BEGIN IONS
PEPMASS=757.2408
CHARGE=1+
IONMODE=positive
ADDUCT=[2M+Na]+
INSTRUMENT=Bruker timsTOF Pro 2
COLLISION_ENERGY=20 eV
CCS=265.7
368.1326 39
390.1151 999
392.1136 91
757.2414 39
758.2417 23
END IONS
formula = C18H22FNO4S
